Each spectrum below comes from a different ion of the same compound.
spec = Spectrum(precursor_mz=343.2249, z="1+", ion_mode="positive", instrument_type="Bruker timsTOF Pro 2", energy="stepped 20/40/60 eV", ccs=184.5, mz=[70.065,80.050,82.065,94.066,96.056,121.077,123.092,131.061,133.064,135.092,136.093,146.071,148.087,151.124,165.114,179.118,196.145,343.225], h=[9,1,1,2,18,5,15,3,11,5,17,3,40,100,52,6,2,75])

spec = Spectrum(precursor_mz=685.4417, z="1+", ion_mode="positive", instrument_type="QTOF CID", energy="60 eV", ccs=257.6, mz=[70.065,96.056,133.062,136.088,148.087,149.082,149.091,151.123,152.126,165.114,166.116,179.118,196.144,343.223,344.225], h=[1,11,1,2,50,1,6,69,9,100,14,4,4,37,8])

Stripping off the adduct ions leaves 342.2176 from 343.2249 as [M+H]+; 342.2172 from 685.4417 as [2M+H]+.
Chemical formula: C18H26N6O. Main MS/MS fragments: from the [2M+H]+ precursor, 343.223 C18H27N6O+, 165.114 C8H13N4+, 151.123 C9H15N2+, 148.087 C8H10N3+, 96.056 C4H6N3+. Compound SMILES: CCc1nn(C)c(CC)c1CC(=O)N1CCCC1c1ccc(N)nn1.
